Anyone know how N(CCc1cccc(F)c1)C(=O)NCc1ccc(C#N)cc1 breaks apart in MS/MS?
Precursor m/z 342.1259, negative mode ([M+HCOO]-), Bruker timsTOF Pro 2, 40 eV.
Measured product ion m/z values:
Mass,Intensity,label
102.0346,100,C7H4N-
109.0462,62,C7H6F-
155.0504,8,
157.0406,74,C9H5N2O-
174.0665,62,C9H8N3O-
186.0637,3,
